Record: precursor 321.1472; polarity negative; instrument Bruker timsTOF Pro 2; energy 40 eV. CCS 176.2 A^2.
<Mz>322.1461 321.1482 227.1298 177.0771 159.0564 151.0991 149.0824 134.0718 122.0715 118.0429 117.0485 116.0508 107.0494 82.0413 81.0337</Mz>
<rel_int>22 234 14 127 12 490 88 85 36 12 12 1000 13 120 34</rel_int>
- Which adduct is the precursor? [M-H]-
- Enter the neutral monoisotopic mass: 322.1542
- Give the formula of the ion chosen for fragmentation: C17H17N6O-
- Assign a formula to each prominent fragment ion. 177.0771 C8H9N4O-, 151.0991 C7H11N4-, 149.0824 C7H9N4-, 134.0718 C7H8N3-, 82.0413 C3H4N3-
- What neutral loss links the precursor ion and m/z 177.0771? C9H8N2
- Determine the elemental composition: C17H18N6O
- Rings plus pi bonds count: 12
- SMILES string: O=C(c1ccnn1-c1ccccc1)N1CCCC(c2nnc[nH]2)C1
